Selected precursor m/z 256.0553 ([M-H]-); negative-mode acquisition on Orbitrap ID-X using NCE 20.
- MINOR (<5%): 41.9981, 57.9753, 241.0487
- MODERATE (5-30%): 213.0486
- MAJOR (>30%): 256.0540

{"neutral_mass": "257.0623", "precursor_ion": "C13H10N3OS-", "formula": "C13H11N3OS", "rdbe": "10", "groups": "benzene ring; imidazole", "smiles": "c12ccccc1C(=Cc1[nH]c(=S)[nH]c1O)C(C)=N2", "name": "PKG drug G1"}
